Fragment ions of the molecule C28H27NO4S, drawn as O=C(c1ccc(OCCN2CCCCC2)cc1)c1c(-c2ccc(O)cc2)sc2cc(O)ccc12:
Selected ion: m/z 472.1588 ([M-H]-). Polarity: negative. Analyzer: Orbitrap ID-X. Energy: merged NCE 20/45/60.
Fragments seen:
93.034 0.03, 211.022 0.03, 212.030 0.04, 239.016 0.29, 240.024 0.24, 241.032 0.13, 267.011 0.07, 331.042 0.03, 332.050 0.05, 343.042 0.03, 359.037 0.03, 360.044 0.70, 361.052 0.29, 472.157 1.00
